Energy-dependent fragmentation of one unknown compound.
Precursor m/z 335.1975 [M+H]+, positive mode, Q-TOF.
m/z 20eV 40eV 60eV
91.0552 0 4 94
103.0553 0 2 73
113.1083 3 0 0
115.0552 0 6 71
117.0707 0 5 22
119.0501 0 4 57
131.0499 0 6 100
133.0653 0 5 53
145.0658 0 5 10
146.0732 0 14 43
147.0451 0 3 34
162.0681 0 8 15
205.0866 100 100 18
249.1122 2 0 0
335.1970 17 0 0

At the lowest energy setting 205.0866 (C12H13O3+) is the base peak; at the highest, 131.0499 (C9H7O+) is.
Deduce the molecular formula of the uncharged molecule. C18H26N2O4. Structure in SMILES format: C1CN(C(=O)c2cc(CC=C)c(OC)c(OC)c2)CCN1CCO.
